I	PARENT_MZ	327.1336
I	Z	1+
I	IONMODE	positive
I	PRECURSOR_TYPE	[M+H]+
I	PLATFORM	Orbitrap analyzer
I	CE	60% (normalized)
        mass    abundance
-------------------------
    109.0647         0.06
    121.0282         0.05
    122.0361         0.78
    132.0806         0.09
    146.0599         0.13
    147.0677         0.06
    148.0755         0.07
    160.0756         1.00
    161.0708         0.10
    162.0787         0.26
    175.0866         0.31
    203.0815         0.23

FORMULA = C18H18N2O4
FRAGMENTS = 203.0815 C11H11N2O2+; 175.0866 C10H11N2O+; 162.0787 C9H10N2O+; 161.0708 C9H9N2O+; 160.0756 C10H10NO+; 146.0599 C9H8NO+; 132.0806 C9H10N+; 122.0361 C7H6O2+
SMILES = COc1ccccc1OCC(=O)Nc1ccc2c(c1)CC(=O)N2C
